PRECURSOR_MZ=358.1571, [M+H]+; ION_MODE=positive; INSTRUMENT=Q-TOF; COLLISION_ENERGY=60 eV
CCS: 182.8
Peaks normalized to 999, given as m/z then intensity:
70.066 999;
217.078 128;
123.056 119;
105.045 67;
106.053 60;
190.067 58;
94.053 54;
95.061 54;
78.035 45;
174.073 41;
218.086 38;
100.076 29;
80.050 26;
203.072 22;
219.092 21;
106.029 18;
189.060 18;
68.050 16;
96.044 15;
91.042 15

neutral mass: 357.1489
precursor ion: C19H21FN3O3+
fragments: 217.078 C12H10FN2O+; 190.067 C11H9FNO+; 123.056 C6H7N2O+; 106.053 C6H6N2+; 70.066 C4H8N+
diagnostic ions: 70.066 = pyrrolinium (proline/pyrrolidine immonium)
formula: C19H20FN3O3
groups: amide; benzene ring; pyridine; pyrrolidine; aryl fluoride
smiles: C(C)(=O)N1CCCC1C(=O)NCc1ccnc(Oc2ccc(F)cc2)c1
name: 1-acetyl-N-{[2-(4-fluorophenoxy)pyridin-4-yl]methyl}pyrrolidine-2-carboxamide
